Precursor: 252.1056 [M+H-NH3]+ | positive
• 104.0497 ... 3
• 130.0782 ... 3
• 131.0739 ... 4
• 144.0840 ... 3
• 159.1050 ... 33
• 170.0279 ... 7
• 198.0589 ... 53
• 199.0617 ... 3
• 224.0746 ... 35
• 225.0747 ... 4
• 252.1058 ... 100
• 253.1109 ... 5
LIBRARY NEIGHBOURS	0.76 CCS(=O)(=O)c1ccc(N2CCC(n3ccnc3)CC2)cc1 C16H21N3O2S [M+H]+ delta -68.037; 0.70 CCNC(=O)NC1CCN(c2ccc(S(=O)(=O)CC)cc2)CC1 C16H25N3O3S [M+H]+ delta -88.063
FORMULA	C13H20N2O2S
NAME	1-[4-(ethanesulfonyl)phenyl]piperidin-4-amine
SMILES	CCS(=O)(=O)c1ccc(N2CCC(N)CC2)cc1
INSTRUMENT	Bruker timsTOF Pro 2
COLLISION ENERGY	20 eV
